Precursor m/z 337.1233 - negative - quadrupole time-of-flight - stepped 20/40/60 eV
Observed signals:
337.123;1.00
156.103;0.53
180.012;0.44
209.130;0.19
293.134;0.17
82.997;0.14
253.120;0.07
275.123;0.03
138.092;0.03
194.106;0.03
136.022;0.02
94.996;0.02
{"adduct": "[M-H]-", "formula": "C16H22N2O4S", "neutral_losses": "CO2 (carbon dioxide) to 293.134", "smiles": "c1(C(=O)NC(C)C(=O)N2CCCCC2CCC(=O)O)cccs1"}
